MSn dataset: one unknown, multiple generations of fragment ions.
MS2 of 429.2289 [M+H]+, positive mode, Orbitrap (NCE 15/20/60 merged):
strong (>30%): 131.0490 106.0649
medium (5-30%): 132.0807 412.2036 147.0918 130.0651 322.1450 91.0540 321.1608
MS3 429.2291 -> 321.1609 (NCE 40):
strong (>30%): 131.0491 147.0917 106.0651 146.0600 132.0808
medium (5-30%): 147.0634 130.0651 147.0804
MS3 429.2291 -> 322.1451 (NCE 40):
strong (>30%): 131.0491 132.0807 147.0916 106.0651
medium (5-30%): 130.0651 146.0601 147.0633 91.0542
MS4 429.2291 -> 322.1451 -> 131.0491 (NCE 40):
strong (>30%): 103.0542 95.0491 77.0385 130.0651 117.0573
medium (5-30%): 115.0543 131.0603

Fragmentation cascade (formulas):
C26H29N4O2+ -(C6H8N2)-> C20H21N2O2+
C26H29N4O2+ -(C3H11N2O2)-> C23H18N2+
formula	C26H28N4O2
smiles	Nc1ccccc1NC(=O)c1ccc(CCCC(=O)Nc2ccc(C3CC3N)cc2)cc1
name	CORIN
